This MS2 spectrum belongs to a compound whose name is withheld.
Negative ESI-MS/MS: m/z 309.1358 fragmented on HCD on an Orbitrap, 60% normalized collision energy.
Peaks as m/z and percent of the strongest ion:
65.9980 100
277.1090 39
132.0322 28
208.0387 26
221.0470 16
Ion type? [M-H]-. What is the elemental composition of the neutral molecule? C17H18N4O2. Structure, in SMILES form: c1cccc2nc(C(C#N)C(=O)OC)c(N3CCCCC3)nc12.
